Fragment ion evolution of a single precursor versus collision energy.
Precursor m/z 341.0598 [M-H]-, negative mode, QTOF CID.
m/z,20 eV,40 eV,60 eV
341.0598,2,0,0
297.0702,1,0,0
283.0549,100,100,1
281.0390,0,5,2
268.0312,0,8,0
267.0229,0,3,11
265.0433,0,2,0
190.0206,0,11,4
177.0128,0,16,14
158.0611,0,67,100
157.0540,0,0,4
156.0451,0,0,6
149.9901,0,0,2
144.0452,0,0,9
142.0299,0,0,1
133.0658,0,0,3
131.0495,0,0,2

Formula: C17H14N2O4S
Smiles: CC(=Cc1ccc(OCC(=O)O)cc1)c1nc2sccc2c(=O)[nH]1
